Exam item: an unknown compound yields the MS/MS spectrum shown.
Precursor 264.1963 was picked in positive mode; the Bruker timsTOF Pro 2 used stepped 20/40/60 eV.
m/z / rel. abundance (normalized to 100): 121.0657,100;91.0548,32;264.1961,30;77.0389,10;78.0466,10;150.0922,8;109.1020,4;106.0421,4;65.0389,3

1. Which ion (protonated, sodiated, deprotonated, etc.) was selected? [M+H]+
2. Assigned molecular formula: C16H25NO2
3. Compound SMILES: COc1cccc(CNCC2CCOC2C(C)C)c1
